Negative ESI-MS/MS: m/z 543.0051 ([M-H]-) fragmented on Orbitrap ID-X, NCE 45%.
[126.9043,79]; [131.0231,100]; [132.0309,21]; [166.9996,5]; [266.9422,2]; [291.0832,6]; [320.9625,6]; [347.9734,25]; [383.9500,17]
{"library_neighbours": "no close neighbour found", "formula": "C18H18ClIN6O4", "fragments": "132.0309 C5H2N5-, 131.0231 C4H5NO4-, 126.9043 I-", "class": "Purine nucleosides", "smiles": "CNC(=O)C1OC(n2cnc3c(NCc4cccc(I)c4)nc(Cl)nc32)C(O)C1O", "name": "2-Cl-IB-Meca"}
